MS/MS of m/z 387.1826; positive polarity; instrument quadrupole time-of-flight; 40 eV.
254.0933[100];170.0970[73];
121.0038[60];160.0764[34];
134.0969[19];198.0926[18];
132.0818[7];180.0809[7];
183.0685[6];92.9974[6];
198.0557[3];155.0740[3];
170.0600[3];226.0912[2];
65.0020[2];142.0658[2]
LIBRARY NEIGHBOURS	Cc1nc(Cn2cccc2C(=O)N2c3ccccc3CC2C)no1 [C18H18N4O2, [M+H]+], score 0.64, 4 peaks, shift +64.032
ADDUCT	[M+H]+
FORMULA	C23H22N4O2
PRECURSOR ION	C23H23N4O2+
FRAGMENTS	254.0933 C14H12N3O2+, 183.0685 C10H7N4+, 160.0764 C10H10NO+, 134.0969 C9H12N+, 132.0818 C9H10N+, 121.0038 C5HN2O2+
SMILES	CC1Cc2ccccc2N1C(=O)c1cc(C(=O)N2c3ccccc3CC2C)[nH]n1
